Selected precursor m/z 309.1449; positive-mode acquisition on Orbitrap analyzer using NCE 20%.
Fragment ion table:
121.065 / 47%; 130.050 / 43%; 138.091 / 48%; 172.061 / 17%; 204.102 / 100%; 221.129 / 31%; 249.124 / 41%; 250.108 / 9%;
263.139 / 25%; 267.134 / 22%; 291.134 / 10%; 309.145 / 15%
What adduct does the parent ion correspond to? [M+H]+
Computed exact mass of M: 308.1372
Deduce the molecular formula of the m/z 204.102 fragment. C12H14NO2+
Chemical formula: C15H20N2O5
Rings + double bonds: 7
What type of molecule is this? 1-hydroxy-2-unsubstituted benzenoids
SMILES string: CC(=O)NC(CCC(=O)O)C(=O)NCCc1ccc(O)cc1
